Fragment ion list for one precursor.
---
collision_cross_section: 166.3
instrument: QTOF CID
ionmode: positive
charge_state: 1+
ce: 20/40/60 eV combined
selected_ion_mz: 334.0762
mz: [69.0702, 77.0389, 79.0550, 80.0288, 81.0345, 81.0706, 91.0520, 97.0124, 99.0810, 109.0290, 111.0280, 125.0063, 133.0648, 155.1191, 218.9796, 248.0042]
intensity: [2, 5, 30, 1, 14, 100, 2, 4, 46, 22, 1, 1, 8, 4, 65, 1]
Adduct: [M+H]+
Fragments: 218.9796 C7H7O4S2+, 99.0810 C6H11O+, 81.0706 C6H9+, 81.0345 C5H5O+, 79.0550 C6H7+
Formula: C13H19NO5S2
Rdbe: 5
Smiles: N(C1CCCOCC1)S(=O)(=O)c1ccccc1S(C)(=O)=O
